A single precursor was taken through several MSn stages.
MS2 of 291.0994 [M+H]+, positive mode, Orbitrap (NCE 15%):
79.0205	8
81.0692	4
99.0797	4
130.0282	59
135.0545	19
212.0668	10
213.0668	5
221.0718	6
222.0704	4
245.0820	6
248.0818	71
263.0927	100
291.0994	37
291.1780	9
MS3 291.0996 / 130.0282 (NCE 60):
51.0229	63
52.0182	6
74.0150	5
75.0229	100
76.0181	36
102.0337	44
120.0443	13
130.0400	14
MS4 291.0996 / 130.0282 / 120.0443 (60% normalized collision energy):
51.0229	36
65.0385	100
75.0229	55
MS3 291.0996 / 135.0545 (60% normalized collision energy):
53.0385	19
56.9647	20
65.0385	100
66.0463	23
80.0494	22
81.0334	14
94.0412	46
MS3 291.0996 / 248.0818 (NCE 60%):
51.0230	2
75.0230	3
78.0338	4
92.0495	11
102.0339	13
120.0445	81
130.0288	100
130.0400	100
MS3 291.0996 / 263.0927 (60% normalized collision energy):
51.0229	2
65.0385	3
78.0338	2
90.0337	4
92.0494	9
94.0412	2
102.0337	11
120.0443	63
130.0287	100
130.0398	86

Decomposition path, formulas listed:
C15H11N6O+, minus C7H7N5 gives C8H4NO+
C15H11N6O+, minus N2 gives C15H11N4O+
{"formula": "C15H10N6O", "smiles": "N#Cc1cccc(C(=O)Nc2cccc(-c3nn[nH]n3)c2)c1"}
